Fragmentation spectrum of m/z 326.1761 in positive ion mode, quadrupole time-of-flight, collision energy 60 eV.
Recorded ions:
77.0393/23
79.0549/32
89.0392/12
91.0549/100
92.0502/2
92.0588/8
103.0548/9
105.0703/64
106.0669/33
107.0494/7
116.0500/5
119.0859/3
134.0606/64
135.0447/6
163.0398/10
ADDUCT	[M+H]+
FORMULA	C20H23NO3
GROUPS	carboxylic acid, amide, benzene ring
SMILES	c1(CC(C)(C)NC(=O)c2cccc(CC(=O)O)c2)ccccc1C
